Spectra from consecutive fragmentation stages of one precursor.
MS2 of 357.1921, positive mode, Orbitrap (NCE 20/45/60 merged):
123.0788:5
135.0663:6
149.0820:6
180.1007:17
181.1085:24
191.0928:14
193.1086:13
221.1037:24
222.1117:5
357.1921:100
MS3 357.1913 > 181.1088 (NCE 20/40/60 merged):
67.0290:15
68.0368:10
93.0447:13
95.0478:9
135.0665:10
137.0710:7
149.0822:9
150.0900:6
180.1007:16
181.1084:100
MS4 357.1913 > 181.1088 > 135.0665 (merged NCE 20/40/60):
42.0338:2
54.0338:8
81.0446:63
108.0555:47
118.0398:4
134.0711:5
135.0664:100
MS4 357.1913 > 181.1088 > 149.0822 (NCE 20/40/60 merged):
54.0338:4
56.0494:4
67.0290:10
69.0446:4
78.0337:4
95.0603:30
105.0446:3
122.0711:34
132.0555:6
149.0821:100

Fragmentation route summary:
C19H25N4O3+ -(C11H12O2)-> C8H13N4O+ -(C2H6O)-> C6H7N4+
C19H25N4O3+ -(C11H12O2)-> C8H13N4O+ -(CH4O)-> C7H9N4+
Q: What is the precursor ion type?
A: [M+H]+
Q: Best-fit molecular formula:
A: C19H24N4O3
Q: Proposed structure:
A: CC(C)c1ccc(OCC(=O)Nc2cc(N3CCOCC3)ncn2)cc1
